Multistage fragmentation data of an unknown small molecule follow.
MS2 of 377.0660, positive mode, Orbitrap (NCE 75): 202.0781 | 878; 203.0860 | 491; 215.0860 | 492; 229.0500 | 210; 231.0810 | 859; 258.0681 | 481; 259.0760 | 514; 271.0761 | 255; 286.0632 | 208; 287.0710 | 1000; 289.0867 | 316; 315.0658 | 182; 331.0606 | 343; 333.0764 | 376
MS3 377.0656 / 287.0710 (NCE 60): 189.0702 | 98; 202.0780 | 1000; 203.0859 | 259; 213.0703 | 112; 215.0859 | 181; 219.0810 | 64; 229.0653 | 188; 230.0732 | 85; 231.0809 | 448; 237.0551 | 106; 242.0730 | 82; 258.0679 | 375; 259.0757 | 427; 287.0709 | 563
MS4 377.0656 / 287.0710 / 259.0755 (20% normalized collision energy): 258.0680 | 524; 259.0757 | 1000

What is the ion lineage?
C21H13O7+, minus C2H2O4 gives C19H11O3+, minus CO gives C18H11O2+
So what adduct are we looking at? [M+H]+
Formula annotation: C21H12O7
Compound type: Organoheterocyclic compounds > Benzopyrans > 1-benzopyrans
Name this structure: 5-Carboxyfluorescein
Annotated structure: O=C(O)c1ccc2c(c1)C(=O)OC21c2ccc(O)cc2Oc2cc(O)ccc21
